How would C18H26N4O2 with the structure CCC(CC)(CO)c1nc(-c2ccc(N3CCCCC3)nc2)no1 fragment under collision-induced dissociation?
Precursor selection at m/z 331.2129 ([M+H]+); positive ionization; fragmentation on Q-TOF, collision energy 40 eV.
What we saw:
ions = [(132.056, 5.1), (186.103, 4.0), (188.119, 64.0), (203.130, 5.1), (204.114, 21.9), (244.169, 3.0), (256.182, 3.0), (257.140, 5.6), (272.164, 3.2), (275.151, 6.3), (283.156, 2.3), (285.172, 100.0), (287.151, 19.1), (301.167, 2.5), (329.198, 10.8), (331.213, 68.5)]
